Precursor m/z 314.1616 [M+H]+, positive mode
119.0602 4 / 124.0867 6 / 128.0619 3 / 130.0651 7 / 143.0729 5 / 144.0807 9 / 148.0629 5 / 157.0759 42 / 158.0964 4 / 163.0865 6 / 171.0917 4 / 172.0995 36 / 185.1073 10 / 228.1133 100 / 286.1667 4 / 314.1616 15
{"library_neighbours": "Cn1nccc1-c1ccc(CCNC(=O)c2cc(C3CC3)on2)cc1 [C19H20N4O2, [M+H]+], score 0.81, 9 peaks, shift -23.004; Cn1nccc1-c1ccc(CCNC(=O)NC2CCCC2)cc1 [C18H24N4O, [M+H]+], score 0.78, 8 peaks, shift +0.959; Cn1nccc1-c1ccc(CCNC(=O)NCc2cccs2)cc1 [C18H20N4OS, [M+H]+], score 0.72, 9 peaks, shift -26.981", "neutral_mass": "313.1539", "formula": "C16H19N5O2", "rdbe": "10", "groups": "imide, urea, benzene ring, pyrazole", "smiles": "Cn1nccc1-c1ccc(CCNC(=O)N2CCNC2=O)cc1", "instrument": "Orbitrap ID-X, MSn scans merged into one pseudo-MS2", "collision_energy": "stepped or merged NCE 20/30/40/60"}
